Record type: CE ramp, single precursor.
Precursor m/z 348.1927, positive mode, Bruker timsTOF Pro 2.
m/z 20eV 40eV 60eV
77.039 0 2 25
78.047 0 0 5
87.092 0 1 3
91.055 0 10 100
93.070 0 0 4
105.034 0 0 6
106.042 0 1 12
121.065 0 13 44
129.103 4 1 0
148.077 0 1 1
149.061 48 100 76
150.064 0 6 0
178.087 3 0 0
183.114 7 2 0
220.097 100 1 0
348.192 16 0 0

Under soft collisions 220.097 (C12H14NO3+) leads; under hard collisions 91.055 (C7H7+) leads.
adduct: [M+H]+
formula: C18H25N3O4
smiles: COc1cc(C(=O)NCCC(=O)N2CCN(C(C)=O)CC2)ccc1C
name: N-[3-(4-acetylpiperazin-1-yl)-3-oxopropyl]-3-methoxy-4-methylbenzamide
